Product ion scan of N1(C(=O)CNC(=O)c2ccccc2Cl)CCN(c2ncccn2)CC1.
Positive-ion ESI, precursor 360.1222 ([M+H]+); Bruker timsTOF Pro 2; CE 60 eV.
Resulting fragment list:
    148.0877 9
    138.9951 100
    122.0719 72
    111.0002 49
    95.0608 8
    75.0230 7
